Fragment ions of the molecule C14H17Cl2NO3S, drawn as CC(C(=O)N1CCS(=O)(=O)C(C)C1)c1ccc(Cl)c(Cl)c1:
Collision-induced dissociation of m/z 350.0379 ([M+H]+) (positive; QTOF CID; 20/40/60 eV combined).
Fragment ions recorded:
high [above 30% of base peak]: 172.992 [C8H7Cl2+] 150.059 [C5H12NO2S+] 137.016 [C8H6Cl+] | mid [5-30%]: 102.047 [C8H6+] 101.039 [C8H5+] | low [below 5%]: 75.023 [C6H3+]
Ion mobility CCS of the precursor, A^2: 178.7
